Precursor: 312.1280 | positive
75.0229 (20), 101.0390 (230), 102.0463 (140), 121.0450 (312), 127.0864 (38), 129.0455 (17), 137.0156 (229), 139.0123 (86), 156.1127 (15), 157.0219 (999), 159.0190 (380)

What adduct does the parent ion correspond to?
[M+H]+
Mass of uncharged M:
311.1201
Identify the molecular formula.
C15H19ClFN3O
Which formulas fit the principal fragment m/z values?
157.0219 C8H7ClF+; 137.0156 C8H6Cl+; 127.0864 C6H11N2O+; 121.0450 C8H6F+; 101.0390 C8H5+
Proposed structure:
CC(NCc1nc(C(C)(C)C)no1)c1ccc(F)cc1Cl
Instrument:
Bruker timsTOF Pro 2
Energy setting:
40 eV
Collision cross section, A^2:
175.7
